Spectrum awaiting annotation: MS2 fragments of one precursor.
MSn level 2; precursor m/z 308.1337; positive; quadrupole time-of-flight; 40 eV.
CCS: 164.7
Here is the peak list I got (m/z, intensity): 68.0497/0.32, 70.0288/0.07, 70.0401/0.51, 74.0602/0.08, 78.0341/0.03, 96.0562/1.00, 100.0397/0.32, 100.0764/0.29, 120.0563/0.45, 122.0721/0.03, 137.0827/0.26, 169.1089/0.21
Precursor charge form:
[M+H]+
Any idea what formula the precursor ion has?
C11H17F3N5O2+
Seeing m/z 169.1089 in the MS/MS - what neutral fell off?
C4H4F3NO
What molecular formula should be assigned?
C11H16F3N5O2
Which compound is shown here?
(2S,4R)-4-methoxy-2-(1H-1,2,4-triazol-5-yl)-N-[(2R)-1,1,1-trifluoropropan-2-yl]pyrrolidine-1-carboxamide
Suggested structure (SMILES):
C1(OC)CC(c2ncn[nH]2)N(C(=O)NC(C)C(F)(F)F)C1
